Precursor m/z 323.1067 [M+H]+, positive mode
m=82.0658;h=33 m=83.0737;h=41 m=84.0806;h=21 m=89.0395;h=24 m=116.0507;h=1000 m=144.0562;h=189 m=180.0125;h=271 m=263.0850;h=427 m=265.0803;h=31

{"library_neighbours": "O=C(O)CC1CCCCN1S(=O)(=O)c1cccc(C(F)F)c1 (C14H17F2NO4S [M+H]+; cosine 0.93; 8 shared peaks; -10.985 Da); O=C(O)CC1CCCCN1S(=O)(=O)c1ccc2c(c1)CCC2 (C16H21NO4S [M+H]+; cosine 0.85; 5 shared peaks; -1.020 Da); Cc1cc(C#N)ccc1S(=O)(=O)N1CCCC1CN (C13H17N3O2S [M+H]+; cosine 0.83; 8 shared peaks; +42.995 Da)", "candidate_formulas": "C14H16FN4O2P (-0.2 ppm), C15H18N2O4S (+2.2 ppm), C14H23ClO4S (-3.5 ppm); 71 CHNOPSFCl formulas within 10 ppm", "formula": "C15H18N2O4S", "precursor_ion": "C15H19N2O4S+", "fragments": "263.0850 C13H15N2O2S+; 180.0125 C8H6NO2S+; 116.0507 C8H6N+; 83.0737 C5H9N+; 82.0658 C5H8N+", "diagnostic_ions": "84.0806 = tetrahydropyridinium (piperidine type)", "smiles": "N#CCc1cccc(S(=O)(=O)N2CCCCC2CC(=O)O)c1", "instrument": "Bruker timsTOF Pro 2", "collision_energy": "40 eV", "ccs": "163.3"}
